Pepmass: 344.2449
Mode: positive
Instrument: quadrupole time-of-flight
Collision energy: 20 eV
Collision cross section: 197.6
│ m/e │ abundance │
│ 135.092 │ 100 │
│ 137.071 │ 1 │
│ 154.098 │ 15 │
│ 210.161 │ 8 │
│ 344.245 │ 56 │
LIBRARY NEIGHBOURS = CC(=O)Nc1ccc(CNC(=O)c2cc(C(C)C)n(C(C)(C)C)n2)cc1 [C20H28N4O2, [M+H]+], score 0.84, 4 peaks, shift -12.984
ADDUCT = [M+H]+
FORMULA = C19H29N5O
FRAGMENTS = 210.161 C11H20N3O+; 154.098 C7H12N3O+; 135.092 C8H11N2+
SMILES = CC(C)c1cc(C(=O)NC2CCCc3c2cnn3C)nn1C(C)(C)C
